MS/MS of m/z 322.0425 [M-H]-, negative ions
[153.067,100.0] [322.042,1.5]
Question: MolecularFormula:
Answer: C14H14ClN3O2S
Question: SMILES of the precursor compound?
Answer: O=C(Nc1nc(-c2cccc(Cl)c2)ns1)C1CCOCC1
Question: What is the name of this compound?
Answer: N-[3-(3-chlorophenyl)-1,2,4-thiadiazol-5-yl]oxane-4-carboxamide
Question: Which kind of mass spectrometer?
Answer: Bruker timsTOF Pro 2
Question: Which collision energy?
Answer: 40 eV
Question: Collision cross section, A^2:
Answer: 177.4
